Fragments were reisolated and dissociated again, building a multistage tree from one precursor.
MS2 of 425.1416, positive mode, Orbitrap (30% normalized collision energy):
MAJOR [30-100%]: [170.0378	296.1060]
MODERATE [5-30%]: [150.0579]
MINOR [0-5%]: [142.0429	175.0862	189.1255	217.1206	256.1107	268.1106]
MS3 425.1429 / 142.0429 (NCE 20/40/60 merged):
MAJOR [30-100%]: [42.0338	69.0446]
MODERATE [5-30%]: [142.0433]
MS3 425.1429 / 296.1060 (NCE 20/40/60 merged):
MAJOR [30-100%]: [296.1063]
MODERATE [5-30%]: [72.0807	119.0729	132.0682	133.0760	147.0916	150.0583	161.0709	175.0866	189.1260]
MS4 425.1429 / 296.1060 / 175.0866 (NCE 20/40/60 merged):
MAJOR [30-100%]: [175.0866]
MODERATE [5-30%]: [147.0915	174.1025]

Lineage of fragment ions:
C17H25N6O3S2+, minus C12H17N3O3S gives C5H8N3S+
C17H25N6O3S2+, minus C4H7N3S gives C13H18N3O3S+, minus C3H7NO2S gives C10H11N2O+
1. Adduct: [M+H]+
2. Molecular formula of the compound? C17H24N6O3S2
3. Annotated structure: Cc1nnc(SCC(=O)Nc2ccccc2N2CCN(S(C)(=O)=O)CC2)n1C
4. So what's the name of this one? 2-[(4,5-dimethyl-4H-1,2,4-triazol-3-yl)sulfanyl]-N-{2-[4-(methylsulfonyl)-1-piperazinyl]phenyl}acetamide
